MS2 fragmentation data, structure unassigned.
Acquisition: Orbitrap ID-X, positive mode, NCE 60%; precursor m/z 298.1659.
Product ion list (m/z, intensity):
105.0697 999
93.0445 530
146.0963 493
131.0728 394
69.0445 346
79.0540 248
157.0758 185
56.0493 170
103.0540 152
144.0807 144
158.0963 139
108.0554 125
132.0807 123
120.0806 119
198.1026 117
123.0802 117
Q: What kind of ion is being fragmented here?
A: [M+H]+
Q: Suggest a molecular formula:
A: C16H19N5O
Q: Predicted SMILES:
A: Cc1ccc(C)c(-n2ncc(NCc3noc(C)n3)c2C)c1
